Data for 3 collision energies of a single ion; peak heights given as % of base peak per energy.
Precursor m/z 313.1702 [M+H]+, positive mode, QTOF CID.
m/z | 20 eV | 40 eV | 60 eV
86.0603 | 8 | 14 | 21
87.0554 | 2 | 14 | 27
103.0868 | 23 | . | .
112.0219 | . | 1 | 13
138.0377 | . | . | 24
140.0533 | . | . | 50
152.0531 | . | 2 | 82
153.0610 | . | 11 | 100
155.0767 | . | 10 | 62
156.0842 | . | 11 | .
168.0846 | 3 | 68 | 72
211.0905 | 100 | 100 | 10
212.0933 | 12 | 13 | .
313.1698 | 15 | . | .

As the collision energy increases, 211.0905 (C10H15N2OS+) gives way to 153.0610 (C8H11NS+) as the dominant ion.
1. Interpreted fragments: 211.0905 C10H15N2OS+; 168.0846 C9H14NS+; 156.0842 C8H14NS+; 155.0767 C8H13NS+; 153.0610 C8H11NS+; 152.0531 C8H10NS+; 140.0533 C7H10NS+; 138.0377 C7H8NS+
2. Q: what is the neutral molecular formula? C14H24N4O2S
3. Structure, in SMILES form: CC(=O)NCCNC(=O)NCCc1nc(C(C)(C)C)cs1
